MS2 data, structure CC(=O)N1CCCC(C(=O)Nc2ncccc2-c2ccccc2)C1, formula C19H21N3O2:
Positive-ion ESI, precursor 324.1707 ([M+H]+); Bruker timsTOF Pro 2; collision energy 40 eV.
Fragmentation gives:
Ion m/z|Relative
69.0701|0.02
84.0808|0.41
112.0761|1.00
126.0918|0.16
154.0662|0.06
171.0924|0.43
264.1494|0.05
